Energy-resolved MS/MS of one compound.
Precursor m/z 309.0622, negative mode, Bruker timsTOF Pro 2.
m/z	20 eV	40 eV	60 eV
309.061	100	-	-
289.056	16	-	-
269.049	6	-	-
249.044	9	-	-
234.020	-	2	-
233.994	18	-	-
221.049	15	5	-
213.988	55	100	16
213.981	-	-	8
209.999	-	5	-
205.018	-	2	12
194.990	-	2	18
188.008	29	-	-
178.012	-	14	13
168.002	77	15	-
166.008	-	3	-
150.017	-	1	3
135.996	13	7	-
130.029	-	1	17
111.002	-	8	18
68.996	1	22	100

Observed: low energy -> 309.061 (C12H13ClF3N2O2-) base peak; high energy -> 68.996 (CF3-) base peak.
Question: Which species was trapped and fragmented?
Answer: [M-H]-
Question: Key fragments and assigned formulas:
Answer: 289.056 C12H12ClF2N2O2-, 233.994 C9H4ClF3NO-, 221.049 C11H10ClN2O-, 213.988 C9H3ClF2NO-, 188.008 C8H5ClF2N-, 168.002 C8H4ClFN-, 135.996 C7H3ClN-, 130.029 C8H4NO-
Question: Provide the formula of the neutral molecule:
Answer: C12H14ClF3N2O2
Question: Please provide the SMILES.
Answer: CN(CCO)C(=O)NC(c1ccc(Cl)cc1)C(F)(F)F
